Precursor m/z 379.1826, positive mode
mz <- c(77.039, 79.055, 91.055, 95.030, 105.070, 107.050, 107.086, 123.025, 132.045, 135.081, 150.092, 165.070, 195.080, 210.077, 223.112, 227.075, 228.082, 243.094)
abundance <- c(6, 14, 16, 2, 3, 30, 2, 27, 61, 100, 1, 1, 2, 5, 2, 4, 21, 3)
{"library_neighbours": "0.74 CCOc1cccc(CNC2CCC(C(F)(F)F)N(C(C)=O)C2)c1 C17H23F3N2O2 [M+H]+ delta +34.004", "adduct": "[M+H]+", "formula": "C23H23FN2O2", "fragments": "243.094 C14H12FN2O+, 228.082 C14H11FNO+, 227.075 C14H10FNO+, 123.025 C7H4FO+, 107.050 C7H7O+, 91.055 C7H7+, 79.055 C6H7+, 77.039 C6H5+", "smiles": "CCOc1cccc(CNCc2cccc(NC(=O)c3ccc(F)cc3)c2)c1", "instrument": "Bruker timsTOF Pro 2", "collision_energy": "40 eV", "ccs": "202.4"}
